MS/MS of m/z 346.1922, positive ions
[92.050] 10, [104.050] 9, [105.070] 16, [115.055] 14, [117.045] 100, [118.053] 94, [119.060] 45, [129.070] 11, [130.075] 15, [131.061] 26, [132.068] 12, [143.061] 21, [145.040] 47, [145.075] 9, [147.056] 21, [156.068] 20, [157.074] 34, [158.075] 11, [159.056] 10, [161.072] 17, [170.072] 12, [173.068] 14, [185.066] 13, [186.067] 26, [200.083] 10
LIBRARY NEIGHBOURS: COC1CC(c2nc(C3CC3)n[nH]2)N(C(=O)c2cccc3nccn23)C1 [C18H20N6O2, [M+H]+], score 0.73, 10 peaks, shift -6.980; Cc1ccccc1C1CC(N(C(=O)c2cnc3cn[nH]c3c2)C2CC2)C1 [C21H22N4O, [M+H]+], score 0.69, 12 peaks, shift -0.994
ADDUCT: [M+H]+
FORMULA: C22H23N3O
SMILES: Cc1ccccc1C1CC(N(C(=O)c2cnc3cc[nH]c3c2)C2CC2)C1
INSTRUMENT: Bruker timsTOF Pro 2
COLLISION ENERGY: 60 eV
CCS: 189.9
